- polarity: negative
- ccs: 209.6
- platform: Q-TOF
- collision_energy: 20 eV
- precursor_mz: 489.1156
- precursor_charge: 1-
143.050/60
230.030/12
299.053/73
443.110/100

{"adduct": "[M+HCOO]-", "candidate_formulas": "C22H24N2O4S2 (-0.8 ppm), C22H19ClF2N4O2 (+2.1 ppm), C14H18ClFN10O4 (-2.5 ppm); 303 CHNOPSFCl formulas within 10 ppm", "formula": "C22H24N2O4S2", "neutral_losses": "CH2O2 (formic acid from the adduct) to 443.110", "rdbe": "12", "groups": "amide, sulfonamide, benzene ring, pyrrolidine, thiophene", "name": "N-[2-(naphthalen-2-yloxy)ethyl]-2-[5-(pyrrolidine-1-sulfonyl)thiophen-2-yl]acetamide", "smiles": "O=C(Cc1ccc(S(=O)(=O)N2CCCC2)s1)NCCOc1ccc2ccccc2c1"}
